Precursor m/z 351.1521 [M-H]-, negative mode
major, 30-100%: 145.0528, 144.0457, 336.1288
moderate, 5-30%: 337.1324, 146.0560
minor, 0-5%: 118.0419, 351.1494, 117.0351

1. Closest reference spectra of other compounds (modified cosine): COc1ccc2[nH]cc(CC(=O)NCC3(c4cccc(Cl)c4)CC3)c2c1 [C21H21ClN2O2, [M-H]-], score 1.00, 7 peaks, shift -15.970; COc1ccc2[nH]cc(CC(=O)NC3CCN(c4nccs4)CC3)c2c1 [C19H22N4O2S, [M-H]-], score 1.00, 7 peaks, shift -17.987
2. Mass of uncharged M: 352.1587
3. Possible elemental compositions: C8H20F4N8O3 (-0.2 ppm), C21H21FN2O2 (+1.9 ppm), C13H25F5N2OS (-4.0 ppm), C26H21F (-9.5 ppm); 60 CHNOPSFCl formulas within 10 ppm
4. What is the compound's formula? C21H21FN2O2
5. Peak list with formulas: 336.1288 C20H17FN2O2-; 145.0528 C9H7NO-; 144.0457 C9H6NO-
6. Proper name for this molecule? N-{[1-(3-fluorophenyl)cyclopropyl]methyl}-2-(5-methoxy-1H-indol-3-yl)acetamide
7. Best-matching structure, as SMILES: COc1ccc2[nH]cc(CC(=O)NCC3(c4cccc(F)c4)CC3)c2c1
8. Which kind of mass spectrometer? Bruker timsTOF Pro 2
9. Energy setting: 40 eV
10. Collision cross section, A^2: 181.0
